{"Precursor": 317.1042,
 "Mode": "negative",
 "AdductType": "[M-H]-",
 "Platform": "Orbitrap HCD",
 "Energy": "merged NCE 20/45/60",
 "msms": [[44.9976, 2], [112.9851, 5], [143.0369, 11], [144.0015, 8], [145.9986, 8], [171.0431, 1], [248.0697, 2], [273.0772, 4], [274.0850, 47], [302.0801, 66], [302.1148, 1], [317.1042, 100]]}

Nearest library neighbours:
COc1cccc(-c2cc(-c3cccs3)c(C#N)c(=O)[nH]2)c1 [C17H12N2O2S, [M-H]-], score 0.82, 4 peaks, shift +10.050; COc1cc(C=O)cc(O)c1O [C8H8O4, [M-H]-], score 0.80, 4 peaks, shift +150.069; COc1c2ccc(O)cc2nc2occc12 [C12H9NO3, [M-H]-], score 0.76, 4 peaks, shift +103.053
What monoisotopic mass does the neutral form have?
318.1117
Neutral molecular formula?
C18H14N4O2
Annotate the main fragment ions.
302.0801 C17H10N4O2-, 273.0772 C16H9N4O-
What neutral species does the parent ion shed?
CH3 (a methyl radical) to 302.0801
Proposed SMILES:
COc1cccc(-c2cc(=O)n3[nH]c(-c4ccccc4)nc3n2)c1
